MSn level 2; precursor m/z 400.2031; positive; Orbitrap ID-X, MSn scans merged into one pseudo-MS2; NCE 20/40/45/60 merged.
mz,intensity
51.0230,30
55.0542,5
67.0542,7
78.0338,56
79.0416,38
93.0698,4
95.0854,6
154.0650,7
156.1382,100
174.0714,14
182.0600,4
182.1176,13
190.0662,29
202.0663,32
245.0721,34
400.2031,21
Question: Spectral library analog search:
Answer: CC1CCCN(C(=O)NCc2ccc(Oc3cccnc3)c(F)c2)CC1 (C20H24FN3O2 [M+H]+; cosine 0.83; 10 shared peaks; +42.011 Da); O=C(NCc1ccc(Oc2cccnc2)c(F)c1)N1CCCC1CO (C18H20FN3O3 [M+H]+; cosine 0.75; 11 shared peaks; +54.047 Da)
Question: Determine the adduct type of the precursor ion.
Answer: [M+H]+
Question: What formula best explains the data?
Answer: C22H26FN3O3
Question: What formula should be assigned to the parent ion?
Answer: C22H27FN3O3+
Question: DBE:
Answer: 11
Question: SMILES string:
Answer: O=C(NCc1ccc(Oc2cccnc2)c(F)c1)N1CCC(C2CCOCC2)C1
Question: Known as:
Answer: N-{[3-fluoro-4-(pyridin-3-yloxy)phenyl]methyl}-3-(oxan-4-yl)pyrrolidine-1-carboxamide
